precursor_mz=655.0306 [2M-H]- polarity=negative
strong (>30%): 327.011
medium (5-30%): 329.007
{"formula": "C12H12N2O5S2", "instrument": "Bruker timsTOF Pro 2", "collision_energy": "40 eV", "ccs": "235.0"}
